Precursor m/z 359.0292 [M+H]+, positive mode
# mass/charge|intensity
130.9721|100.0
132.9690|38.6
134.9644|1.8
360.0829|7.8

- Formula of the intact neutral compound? C14H15ClN2O3S2
- Which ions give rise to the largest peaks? 130.9721 C5H4ClS+
- Annotated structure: O=c1ccc(S(=O)(=O)N2CCCC2)cn1Cc1sccc1Cl
- Structure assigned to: 1-[(3-chlorothiophen-2-yl)methyl]-5-(pyrrolidine-1-sulfonyl)-1,2-dihydropyridin-2-one
- Instrument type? Bruker timsTOF Pro 2
- Energy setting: 20 eV
- CCS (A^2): 176.8
